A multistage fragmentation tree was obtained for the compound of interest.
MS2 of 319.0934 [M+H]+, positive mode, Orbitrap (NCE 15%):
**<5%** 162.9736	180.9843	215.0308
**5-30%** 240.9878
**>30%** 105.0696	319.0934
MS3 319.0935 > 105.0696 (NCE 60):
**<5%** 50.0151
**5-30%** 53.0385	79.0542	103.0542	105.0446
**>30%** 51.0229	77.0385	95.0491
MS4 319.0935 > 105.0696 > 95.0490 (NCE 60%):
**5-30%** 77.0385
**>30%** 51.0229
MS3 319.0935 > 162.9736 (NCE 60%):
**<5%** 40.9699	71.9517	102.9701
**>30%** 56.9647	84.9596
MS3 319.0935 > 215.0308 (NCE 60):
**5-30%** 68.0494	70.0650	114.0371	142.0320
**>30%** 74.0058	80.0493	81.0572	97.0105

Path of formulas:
C16H19N2OS2+ -(C8H10N2OS2)-> C8H9+
C16H19N2OS2+ -(C8H8)-> C8H11N2OS2+
Formula: C16H18N2OS2
Smiles: CSc1nc2c(c(=O)n1CCc1ccccc1)SC(C)C2
